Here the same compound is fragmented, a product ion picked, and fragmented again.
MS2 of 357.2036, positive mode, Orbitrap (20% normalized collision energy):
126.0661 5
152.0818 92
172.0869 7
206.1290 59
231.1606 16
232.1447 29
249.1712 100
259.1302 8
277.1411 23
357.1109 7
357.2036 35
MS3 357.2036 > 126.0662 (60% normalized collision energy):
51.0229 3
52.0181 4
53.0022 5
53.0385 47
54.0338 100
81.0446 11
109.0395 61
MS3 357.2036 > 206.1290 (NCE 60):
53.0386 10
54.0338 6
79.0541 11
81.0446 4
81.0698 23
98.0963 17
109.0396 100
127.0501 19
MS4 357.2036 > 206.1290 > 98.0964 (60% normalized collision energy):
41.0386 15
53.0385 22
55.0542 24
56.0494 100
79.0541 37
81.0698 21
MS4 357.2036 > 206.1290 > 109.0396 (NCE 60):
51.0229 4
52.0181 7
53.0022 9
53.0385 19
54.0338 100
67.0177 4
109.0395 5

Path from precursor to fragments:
C18H25N6O2+ -(C13H17N3O)-> C5H8N3O+
C18H25N6O2+ -(C7H9N3O)-> C11H16N3O+ -(C5H4N2O)-> C6H12N+
C18H25N6O2+ -(C7H9N3O)-> C11H16N3O+ -(C6H11N)-> C5H5N2O+
{"adduct": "[M+H]+", "formula": "C18H24N6O2", "smiles": "Cc1cn[nH]c1C(=O)N1CCN(C(=O)c2[nH]ncc2C)C2CCCCC21"}
